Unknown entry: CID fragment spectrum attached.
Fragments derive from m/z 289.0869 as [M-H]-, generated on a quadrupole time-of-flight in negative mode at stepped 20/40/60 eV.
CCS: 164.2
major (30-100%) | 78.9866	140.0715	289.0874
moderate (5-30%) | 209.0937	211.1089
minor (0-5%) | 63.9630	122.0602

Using [M-H]-, the arithmetic 289.0869 + 1.0073 gives 290.0942 Da for M.
Searched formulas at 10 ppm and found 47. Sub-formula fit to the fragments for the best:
C10H16FN4O3P -0.8 ppm, 97%
C11H18N2O5S +1.8 ppm, 100%
C9H15FN6O2S -6.7 ppm, 100%
Equal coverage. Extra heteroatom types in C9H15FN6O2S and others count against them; C11H18N2O5S stands (+1.8 ppm, RDBE 4).
How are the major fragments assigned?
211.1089 C10H15N2O3-, loss of CH2O2S
209.0937 C10H13N2O3-, loss of CH4O2S
140.0715 C7H10NO2-, loss of C4H7NO3S
78.9866 CH3O2S-, loss of C10H14N2O3
63.9630 O2S-, loss of C11H17N2O3
These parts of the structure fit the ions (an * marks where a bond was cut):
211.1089 *N(C)CC(=O)N1C2CCC1C(C(=O)O)C2
209.0937 *N(C)CC(=O)N1C2CCC1C(C(=O)O)C2
140.0715 *N1C2CCC1C(C(=O)O)C2
78.9866 *S(C)(=O)=O
We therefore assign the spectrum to CN(CC(=O)N1C2CCC1C(C(=O)O)C2)S(C)(=O)=O, a compound of formula C11H18N2O5S.
